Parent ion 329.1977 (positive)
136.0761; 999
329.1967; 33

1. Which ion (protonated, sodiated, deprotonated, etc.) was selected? [M+H]+
2. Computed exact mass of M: 328.1899
3. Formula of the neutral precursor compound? C18H24N4O2
4. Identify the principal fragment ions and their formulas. 136.0761 C8H10NO+
5. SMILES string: CCc1c(C(=O)N2CC3CCCC3(c3nc(C)no3)C2)ccn1C
6. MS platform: Bruker timsTOF Pro 2
7. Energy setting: 20 eV
8. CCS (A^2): 174.8
